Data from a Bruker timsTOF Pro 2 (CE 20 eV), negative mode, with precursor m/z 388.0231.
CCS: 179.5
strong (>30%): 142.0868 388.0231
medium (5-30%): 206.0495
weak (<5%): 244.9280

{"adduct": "[M-H]-", "neutral_mass": "389.0296", "formula": "C15H20BrNO4S", "groups": "carboxylic acid, sulfonamide, benzene ring, piperidine, aryl bromide", "name": "2-{1-[2-(2-bromophenyl)ethanesulfonyl]piperidin-3-yl}acetic acid", "smiles": "O=C(O)CC1CCCN(S(=O)(=O)CCc2ccccc2Br)C1"}
